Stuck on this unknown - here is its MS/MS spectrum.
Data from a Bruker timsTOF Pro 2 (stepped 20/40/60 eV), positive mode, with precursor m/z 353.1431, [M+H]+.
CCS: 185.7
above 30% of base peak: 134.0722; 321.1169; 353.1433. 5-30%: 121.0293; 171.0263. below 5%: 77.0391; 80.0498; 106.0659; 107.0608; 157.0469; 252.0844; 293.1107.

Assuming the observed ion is [M+H]+, M is 353.1431 - 1.0073 = 352.1358 Da.
Formula: C16H18F2N4O3, +3.2 ppm, RDBE 9 (one of 76 candidates at 10 ppm).
Peak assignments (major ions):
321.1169 C15H15F2N4O2+, loss of methanol (CH4O)
171.0263 C8H5F2O2+, loss of C8H14N4O
Fragments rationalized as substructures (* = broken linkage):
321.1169 *Cc1nc2n(n1)CC(NC(=O)c1ccc(OC(F)F)cc1)CC2
171.0263 *C(=O)c1ccc(OC(F)F)cc1
Final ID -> c1cc(C(=O)NC2CCc3nc(COC)nn3C2)ccc1OC(F)F | C16H18F2N4O3
